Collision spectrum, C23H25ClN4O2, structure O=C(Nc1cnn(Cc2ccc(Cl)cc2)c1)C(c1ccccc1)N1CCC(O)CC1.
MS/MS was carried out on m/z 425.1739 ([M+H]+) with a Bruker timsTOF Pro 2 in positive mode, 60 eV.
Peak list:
abundant, > 30 %: m/z 91.0548	125.0156
less abundant, 5–30 %: m/z 190.1230	218.0483	296.0954
low abundance, ≤ 5 %: m/z 84.0814	89.0392	102.0921	260.1186
CCS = 199.3
